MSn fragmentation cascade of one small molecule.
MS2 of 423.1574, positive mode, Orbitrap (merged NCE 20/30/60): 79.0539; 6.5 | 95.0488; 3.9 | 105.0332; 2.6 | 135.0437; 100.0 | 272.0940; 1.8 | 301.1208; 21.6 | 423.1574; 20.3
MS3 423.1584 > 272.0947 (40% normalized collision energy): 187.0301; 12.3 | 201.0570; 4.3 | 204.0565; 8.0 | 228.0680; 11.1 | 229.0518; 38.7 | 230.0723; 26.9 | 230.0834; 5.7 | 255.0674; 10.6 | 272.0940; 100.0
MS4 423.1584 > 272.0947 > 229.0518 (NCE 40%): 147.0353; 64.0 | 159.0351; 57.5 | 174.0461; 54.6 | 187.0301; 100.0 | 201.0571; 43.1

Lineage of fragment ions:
C21H20FN6O3+ -(C8H9NO2)-> C13H11FN5O+ -(C2H5N)-> C11H6FN4O+
{"adduct": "[M+H]+", "formula": "C21H19FN6O3", "smiles": "OCCNc1nc(NCc2ccc3c(c2)OCO3)nc2c1cnn2-c1ccc(F)cc1"}
